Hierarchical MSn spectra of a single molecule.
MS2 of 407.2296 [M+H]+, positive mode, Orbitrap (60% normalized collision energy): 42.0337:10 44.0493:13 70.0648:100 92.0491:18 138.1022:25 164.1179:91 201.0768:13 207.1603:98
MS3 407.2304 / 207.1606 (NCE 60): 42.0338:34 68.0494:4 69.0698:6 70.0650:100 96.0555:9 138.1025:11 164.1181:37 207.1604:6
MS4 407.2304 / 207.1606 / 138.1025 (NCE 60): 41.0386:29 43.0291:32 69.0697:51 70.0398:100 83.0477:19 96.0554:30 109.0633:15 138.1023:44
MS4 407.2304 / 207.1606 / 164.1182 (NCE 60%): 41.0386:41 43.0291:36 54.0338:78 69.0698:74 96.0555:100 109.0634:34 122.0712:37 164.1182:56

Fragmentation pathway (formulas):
C21H27N8O+, minus C10H8N4O gives C11H19N4+, minus C4H7N gives C7H12N3+
C21H27N8O+, minus C10H8N4O gives C11H19N4+, minus C2H5N gives C9H14N3+
Proposed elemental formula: C21H26N8O
Identify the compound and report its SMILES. CC1c2nnc(C3CCCC3)n2CCN1C(=O)Nc1ccn(Cc2ccncc2)n1
